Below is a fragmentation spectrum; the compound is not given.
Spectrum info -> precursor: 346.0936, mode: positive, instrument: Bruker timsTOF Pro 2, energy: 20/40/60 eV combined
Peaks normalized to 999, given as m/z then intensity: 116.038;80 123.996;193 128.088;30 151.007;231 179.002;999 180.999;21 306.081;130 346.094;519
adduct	[M+H]+
formula	C15H15ClF3N3O
rdbe	8
groups	amide; pyridine; pyrrolidine; pyrazole; trifluoromethyl; aryl chloride
smiles	n1c(C(=O)N2CCC(C(F)(F)F)C2(C)C)cc2cc(Cl)ccn12
name	1-{5-chloropyrazolo[1,5-a]pyridine-2-carbonyl}-2,2-dimethyl-3-(trifluoromethyl)pyrrolidine
